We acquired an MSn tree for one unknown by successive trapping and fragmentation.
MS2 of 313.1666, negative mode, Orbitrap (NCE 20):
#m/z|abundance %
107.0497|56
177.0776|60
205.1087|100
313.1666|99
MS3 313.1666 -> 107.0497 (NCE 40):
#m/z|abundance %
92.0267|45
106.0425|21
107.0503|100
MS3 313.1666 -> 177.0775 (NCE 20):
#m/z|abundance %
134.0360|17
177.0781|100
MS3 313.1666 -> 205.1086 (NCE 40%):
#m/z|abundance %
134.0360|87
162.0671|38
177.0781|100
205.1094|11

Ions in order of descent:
C17H21N4O2- -(C10H14N4O)-> C7H7O-
C17H21N4O2- -(C9H12O)-> C8H9N4O-
C17H21N4O2- -(C7H8O)-> C10H13N4O-
ADDUCT: [M-H]-
FORMULA: C17H22N4O2
SMILES: Cc1cccc(OCCC(=O)Nc2cn[nH]c2C2CCNC2)c1
